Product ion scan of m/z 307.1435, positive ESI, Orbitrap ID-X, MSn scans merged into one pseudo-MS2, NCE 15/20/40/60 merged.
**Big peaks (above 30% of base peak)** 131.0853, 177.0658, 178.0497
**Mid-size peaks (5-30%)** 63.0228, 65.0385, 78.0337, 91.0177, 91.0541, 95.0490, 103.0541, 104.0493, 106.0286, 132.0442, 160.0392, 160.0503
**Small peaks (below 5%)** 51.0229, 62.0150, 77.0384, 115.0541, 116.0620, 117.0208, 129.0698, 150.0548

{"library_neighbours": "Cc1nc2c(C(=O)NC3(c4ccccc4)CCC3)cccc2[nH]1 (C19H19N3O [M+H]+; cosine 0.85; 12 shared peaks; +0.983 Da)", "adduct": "[M+H]+", "formula": "C19H18N2O2", "fragments": "177.0658 C9H9N2O2+; 131.0853 C10H11+; 91.0541 C7H7+", "groups": "amide; benzene ring", "smiles": "Cc1nc2c(C(=O)NC3(c4ccccc4)CCC3)cccc2o1"}
